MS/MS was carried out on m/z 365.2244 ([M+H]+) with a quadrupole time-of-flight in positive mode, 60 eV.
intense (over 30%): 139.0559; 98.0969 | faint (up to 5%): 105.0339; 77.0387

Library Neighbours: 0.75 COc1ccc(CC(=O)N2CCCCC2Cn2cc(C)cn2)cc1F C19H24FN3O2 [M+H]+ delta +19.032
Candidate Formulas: C20H29FN2O3 (+2.5 ppm), C17H33FN2O3S (-6.8 ppm), C18H37O3PS (-8.2 ppm), C16H25FN8O (+9.9 ppm); 35 CHNOPSFCl formulas within 10 ppm
Formula: C20H29FN2O3
Precursor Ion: C20H30FN2O3+
Fragments: 139.0559 C8H8FO+; 98.0969 C6H12N+; 77.0387 C6H5+
Diagnostic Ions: 77.0387 = phenyl
Groups: amide, methoxy, tertiary amine, benzene ring, piperidine, morpholine, aryl fluoride
Smiles: COc1ccc(CCC(=O)N2CCC(CN3CCOCC3)CC2)cc1F
